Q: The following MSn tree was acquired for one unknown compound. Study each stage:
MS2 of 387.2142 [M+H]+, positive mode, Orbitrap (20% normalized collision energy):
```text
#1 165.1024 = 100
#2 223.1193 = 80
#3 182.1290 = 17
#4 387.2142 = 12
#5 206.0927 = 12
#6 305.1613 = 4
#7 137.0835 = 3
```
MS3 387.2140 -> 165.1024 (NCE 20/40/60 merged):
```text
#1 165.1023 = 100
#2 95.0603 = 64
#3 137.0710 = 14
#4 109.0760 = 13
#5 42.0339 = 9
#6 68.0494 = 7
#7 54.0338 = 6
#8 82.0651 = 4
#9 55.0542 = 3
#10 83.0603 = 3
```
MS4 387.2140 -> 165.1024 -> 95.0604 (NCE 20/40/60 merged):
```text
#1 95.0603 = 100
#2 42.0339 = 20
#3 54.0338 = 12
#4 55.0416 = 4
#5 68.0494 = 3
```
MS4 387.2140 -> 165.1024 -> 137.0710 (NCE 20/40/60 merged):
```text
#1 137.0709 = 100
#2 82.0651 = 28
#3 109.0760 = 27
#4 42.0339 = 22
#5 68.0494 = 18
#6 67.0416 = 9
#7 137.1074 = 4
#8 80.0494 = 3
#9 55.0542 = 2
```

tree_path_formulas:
C19H27N6O3+ -(C10H14N4O2)-> C9H13N2O+ -(C4H6O)-> C5H7N2+
C19H27N6O3+ -(C10H14N4O2)-> C9H13N2O+ -(C2H4)-> C7H9N2O+
Q: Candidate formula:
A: C19H26N6O3
Q: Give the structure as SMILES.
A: Cn1cc(C2OCCCC2NC(=O)Nc2ccc(N3CCOCC3)nc2)cn1
